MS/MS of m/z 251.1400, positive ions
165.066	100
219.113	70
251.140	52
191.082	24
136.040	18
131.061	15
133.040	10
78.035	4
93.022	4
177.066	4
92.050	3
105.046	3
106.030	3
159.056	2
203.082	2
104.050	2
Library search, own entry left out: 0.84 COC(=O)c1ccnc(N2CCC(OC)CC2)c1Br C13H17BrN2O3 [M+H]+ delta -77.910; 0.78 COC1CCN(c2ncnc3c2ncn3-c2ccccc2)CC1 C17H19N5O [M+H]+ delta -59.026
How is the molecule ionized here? [M+H]+
If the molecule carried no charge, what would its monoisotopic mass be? 250.1317
Which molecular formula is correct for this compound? C13H18N2O3
Number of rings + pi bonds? 6
Inferred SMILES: C(=O)(OC)c1ccc(N2CCC(OC)CC2)nc1
Instrument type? Bruker timsTOF Pro 2
Which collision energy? stepped 20/40/60 eV
